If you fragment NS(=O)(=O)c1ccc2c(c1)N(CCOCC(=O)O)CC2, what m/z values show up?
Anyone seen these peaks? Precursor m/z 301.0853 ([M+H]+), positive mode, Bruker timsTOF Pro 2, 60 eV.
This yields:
144.0810   100.0 = C10H10N+; 143.0731   22.0 = C10H9N+; 132.0801   21.8 = C9H10N+;
131.0721   46.7 = C6H11O3+; 130.0653   77.0 = C9H8N+; 117.0702   11.0 = C9H9+;
117.0576   49.9 = C8H7N+; 116.0498   9.0 = C8H6N+; 115.0548   18.8 = C9H7+;
103.0543   21.9 = C8H7+; 91.0546   16.7 = C7H7+; 77.0390   12.8 = C6H5+
Collision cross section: 168.8
